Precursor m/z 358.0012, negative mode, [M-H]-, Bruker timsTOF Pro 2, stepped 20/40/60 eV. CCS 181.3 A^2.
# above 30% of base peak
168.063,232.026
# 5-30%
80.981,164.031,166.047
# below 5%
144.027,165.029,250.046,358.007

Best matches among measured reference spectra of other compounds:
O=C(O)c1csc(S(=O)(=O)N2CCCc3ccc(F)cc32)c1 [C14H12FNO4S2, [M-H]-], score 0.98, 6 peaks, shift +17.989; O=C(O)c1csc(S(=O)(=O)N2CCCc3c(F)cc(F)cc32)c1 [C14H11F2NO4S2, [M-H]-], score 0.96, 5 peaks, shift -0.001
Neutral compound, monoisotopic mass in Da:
359.0098
Formula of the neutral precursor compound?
C14H11F2NO4S2
Major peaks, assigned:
168.063 C9H8F2N-; 166.047 C9H6F2N-; 80.981 C4HS-
Functional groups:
carboxylic acid; aniline nitrogen; sulfonamide; benzene ring; thiophene; aryl fluoride
Identify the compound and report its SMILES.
O=C(O)c1csc(S(=O)(=O)N2CCCc3cc(F)c(F)cc32)c1
